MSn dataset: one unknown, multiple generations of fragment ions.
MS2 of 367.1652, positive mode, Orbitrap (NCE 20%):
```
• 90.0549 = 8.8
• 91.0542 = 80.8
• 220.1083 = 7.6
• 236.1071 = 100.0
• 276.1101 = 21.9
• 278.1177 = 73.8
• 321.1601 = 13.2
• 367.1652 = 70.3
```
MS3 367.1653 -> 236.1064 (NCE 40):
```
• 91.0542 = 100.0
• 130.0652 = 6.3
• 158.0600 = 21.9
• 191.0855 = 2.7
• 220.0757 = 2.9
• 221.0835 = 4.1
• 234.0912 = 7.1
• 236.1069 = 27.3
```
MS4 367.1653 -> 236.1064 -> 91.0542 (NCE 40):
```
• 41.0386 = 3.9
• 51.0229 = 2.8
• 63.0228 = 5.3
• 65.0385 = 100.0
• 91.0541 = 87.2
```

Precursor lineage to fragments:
C21H23N2O4+ -(C5H9NO3)-> C16H14NO+ -(C9H7NO)-> C7H7+
ADDUCT	[M+H]+
FORMULA	C21H22N2O4
CLASS	Amino acids, peptides, and analogues
SMILES	CC(NC(=O)CCn1ccc2ccc(OCc3ccccc3)cc21)C(=O)O
